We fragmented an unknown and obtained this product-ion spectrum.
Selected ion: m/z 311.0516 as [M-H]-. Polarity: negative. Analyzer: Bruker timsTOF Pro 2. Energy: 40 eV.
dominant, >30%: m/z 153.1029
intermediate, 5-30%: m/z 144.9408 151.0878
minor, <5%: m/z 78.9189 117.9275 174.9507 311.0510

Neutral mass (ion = [M-H]-): 311.0516 + 1.0073 = 312.0589 Da.
Allowing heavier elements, C12H17BrN4O fits at +1.0 ppm (RDBE 6).
Fragment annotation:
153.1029 C8H13N2O-, loss of C4H3BrN2
151.0878 C8H11N2O-, loss of C4H5BrN2
144.9408 C3H2BrN2-, loss of C9H14N2O
78.9189 Br-, loss of C12H16N4O; bromide
Interpreted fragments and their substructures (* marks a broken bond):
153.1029 *NC(=O)C12CCCC1NCC2
151.0878 *NC(=O)C12CCCC1NCC2
144.9408 *c1[nH]ncc1Br
Identified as rac-(3aR,6aS)-N-[(4-bromo-1H-pyrazol-5-yl)methyl]-octahydrocyclopenta[b]pyrrole-3a-carboxamide (C12H17BrN4O); SMILES: [nH]1ncc(Br)c1CNC(=O)C12CCCC1NCC2
